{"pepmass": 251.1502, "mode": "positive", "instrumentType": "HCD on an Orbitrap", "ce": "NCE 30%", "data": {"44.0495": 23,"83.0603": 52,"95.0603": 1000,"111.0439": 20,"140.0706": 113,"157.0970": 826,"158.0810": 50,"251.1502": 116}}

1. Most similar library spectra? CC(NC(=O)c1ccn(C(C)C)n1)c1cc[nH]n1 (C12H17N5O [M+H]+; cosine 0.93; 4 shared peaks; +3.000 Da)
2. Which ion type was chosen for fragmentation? [M+H]+
3. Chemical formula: C12H18N4O2
4. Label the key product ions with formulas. 157.0970 C7H13N2O2+, 140.0706 C7H10NO2+, 95.0603 C5H7N2+
5. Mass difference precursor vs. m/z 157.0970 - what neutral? C5H6N2
6. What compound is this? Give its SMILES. Cc1[nH]cnc1CNC(=O)C12CNCC1COC2
